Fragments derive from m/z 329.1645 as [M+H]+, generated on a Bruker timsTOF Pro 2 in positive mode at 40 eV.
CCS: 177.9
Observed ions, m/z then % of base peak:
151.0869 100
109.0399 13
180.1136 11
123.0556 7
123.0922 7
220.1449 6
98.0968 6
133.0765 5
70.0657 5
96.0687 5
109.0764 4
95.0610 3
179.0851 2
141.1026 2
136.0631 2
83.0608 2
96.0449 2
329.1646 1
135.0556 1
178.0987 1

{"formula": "C14H24N4O3S", "smiles": "CCNS(=O)(=O)C1CCN(C(=O)c2c(C)n[nH]c2C(C)C)C1"}
